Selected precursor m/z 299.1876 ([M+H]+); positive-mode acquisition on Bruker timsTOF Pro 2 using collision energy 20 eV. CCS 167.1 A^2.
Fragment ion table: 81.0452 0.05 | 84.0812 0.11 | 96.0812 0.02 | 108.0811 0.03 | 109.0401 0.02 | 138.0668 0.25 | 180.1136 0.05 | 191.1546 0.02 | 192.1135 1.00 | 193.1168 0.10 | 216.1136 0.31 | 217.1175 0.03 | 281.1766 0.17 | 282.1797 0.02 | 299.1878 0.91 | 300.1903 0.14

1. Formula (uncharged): C17H22N4O
2. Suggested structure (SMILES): Cc1cccc(NC2CCN(C(=O)Cn3cccn3)CC2)c1
